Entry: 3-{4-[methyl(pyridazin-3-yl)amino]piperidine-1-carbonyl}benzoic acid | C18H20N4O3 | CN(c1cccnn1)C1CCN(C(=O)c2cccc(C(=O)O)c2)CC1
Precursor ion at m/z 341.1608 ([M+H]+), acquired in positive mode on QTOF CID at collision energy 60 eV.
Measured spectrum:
(65.0391 92) C5H5+, (75.0235 24) C6H3+, (81.0452 21) C4H5N2+, (93.0338 102) C6H5O+, (103.0184 46) C7H3O+,
(110.0716 101) C5H8N3+, (121.0287 950) C7H5O2+, (133.0287 22) C8H5O2+, (149.0243 999) C8H5O3+
CCS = 176.1
